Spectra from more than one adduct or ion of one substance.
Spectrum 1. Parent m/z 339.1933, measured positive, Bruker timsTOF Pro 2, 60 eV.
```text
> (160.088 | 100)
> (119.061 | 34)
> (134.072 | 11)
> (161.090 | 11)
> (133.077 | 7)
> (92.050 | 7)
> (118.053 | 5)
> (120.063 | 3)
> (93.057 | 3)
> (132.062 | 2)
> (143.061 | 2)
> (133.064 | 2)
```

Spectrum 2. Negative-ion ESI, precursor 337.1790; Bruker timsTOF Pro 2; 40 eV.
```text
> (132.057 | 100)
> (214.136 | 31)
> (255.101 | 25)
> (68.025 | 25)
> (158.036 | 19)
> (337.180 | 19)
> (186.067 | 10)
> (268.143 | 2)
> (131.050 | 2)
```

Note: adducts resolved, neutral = 338.1860 from 339.1933 as [M+H]+; 338.1863 from 337.1790 as [M-H]-.
FORMULA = C18H22N6O
FRAGMENTS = from the [M+H]+ precursor, 160.088 C9H10N3+; 134.072 C7H8N3+; 119.061 C7H7N2+; 118.053 C7H6N2+
NAME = N-(1-cyclohexyl-1H-1,3-benzodiazol-2-yl)-2-(1H-1,2,4-triazol-1-yl)propanamide
SMILES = CC(C(=O)Nc1nc2ccccc2n1C1CCCCC1)n1cncn1
